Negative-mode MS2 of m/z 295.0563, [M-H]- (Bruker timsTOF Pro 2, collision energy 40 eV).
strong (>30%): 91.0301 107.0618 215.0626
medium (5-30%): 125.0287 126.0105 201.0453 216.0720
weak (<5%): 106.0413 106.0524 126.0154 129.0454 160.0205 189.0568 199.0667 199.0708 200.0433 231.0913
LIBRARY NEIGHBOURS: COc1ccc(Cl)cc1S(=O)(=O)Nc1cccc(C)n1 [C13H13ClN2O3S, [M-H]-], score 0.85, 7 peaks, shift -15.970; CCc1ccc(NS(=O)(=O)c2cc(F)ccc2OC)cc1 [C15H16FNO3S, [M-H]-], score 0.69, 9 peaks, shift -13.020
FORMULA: C13H13FN2O3S
SMILES: COc1ccc(F)cc1S(=O)(=O)Nc1cccc(C)n1
